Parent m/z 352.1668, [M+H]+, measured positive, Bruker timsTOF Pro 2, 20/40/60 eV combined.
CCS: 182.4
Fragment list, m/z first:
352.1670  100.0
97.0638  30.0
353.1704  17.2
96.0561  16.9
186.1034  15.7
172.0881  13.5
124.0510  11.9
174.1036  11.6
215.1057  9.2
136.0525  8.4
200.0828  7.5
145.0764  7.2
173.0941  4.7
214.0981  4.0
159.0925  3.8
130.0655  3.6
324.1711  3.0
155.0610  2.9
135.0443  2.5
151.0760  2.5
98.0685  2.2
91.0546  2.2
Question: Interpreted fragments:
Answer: 186.1034 C11H12N3+; 97.0638 C6H9O+; 96.0561 C4H6N3+
Question: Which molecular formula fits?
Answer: C20H21N3O3
Question: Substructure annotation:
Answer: amide; methoxy; benzene ring; pyrazole
Question: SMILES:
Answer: COc1cc(C)ccc1OCC(=O)Nc1c(C)cnn1-c1ccccc1
